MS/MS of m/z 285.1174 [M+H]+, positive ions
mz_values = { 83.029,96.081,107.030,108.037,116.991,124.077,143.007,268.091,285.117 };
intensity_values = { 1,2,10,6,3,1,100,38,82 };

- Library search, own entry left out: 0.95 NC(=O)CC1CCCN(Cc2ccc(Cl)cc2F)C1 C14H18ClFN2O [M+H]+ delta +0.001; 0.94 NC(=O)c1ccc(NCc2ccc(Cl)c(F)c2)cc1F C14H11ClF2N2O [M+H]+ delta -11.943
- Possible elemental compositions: C12H17FN4OS (-2.1 ppm), C13H23Cl2FO (-3.1 ppm), C14H18ClFN2O (+3.4 ppm), C12H20N4S2 (-9.9 ppm); 29 CHNOPSFCl formulas within 10 ppm
- State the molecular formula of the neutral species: C14H18ClFN2O
- Key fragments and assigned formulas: 268.091 C14H16ClFNO+, 143.007 C7H5ClF+, 108.037 C7H5F+, 107.030 C7H4F+
- Give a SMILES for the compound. NC(=O)CC1CCCN(Cc2cc(F)ccc2Cl)C1
- Which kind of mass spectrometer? Bruker timsTOF Pro 2
- CE: 20/40/60 eV combined
- CCS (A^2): 160.7
